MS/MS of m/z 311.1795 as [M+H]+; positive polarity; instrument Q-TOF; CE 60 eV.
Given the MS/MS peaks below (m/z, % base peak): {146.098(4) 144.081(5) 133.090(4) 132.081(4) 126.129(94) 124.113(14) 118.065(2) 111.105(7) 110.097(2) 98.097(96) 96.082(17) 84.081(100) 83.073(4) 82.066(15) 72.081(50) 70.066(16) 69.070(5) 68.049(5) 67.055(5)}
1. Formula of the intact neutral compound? C16H26N2O2S
2. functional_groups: sulfone, tertiary amine, aniline nitrogen, benzene ring, piperidine
3. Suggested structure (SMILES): CCCN1CCC(Nc2ccc(C)c(S(C)(=O)=O)c2)CC1
4. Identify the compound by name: N-(3-methanesulfonyl-4-methylphenyl)-1-propylpiperidin-4-amine
